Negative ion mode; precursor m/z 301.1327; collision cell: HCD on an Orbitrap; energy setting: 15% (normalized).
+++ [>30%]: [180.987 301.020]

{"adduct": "[M+Cl]-", "candidate_formulas": "C14H22N2O3 (+1.0 ppm), C12H24F2N2S (+1.8 ppm), C9H23ClN6O (+4.2 ppm), C8H23N6O2P (+4.8 ppm); 6 CHNOPSFCl formulas within 5 ppm", "formula": "C14H22N2O3", "precursor_ion": "C14H22ClN2O3-"}
